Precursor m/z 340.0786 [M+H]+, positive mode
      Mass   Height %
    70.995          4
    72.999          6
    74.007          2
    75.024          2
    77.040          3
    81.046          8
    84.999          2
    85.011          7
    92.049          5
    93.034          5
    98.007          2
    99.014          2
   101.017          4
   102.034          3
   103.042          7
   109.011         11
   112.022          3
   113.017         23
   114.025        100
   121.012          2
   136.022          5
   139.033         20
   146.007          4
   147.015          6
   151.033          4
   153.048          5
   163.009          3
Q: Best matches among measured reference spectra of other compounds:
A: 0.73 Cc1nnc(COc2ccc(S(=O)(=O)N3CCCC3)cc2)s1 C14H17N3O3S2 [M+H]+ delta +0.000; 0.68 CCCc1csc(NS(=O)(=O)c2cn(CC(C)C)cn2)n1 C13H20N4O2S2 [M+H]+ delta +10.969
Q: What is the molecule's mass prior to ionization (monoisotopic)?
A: 339.0711
Q: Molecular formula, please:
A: C14H17N3O3S2
Q: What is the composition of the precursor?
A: C14H18N3O3S2+
Q: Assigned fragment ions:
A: 147.015 C8H5NS+, 114.025 C4H6N2S+, 113.017 C4H5N2S+
Q: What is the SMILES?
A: s1c(C)nnc1COc1ccc(S(=O)(=O)NCC2CC2)cc1
Q: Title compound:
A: N-(cyclopropylmethyl)-4-[(5-methyl-1,3,4-thiadiazol-2-yl)methoxy]benzene-1-sulfonamide
Q: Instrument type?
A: Bruker timsTOF Pro 2
Q: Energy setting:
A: 60 eV
Q: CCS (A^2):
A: 190.2
